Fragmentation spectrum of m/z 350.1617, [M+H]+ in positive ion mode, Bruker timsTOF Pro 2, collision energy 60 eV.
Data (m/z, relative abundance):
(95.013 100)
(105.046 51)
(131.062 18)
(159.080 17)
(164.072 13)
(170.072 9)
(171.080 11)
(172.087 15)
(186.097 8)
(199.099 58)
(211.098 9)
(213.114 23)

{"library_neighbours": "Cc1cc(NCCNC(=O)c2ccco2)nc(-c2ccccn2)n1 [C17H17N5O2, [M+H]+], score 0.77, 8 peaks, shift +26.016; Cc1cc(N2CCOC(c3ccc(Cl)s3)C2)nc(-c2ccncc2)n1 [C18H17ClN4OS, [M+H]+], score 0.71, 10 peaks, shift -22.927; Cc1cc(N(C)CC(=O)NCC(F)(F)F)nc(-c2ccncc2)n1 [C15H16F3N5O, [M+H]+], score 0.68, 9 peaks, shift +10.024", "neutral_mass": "349.1539", "formula": "C19H19N5O2", "smiles": "Cc1cc(N2CCN(C(=O)c3ccco3)CC2)nc(-c2ccncc2)n1"}
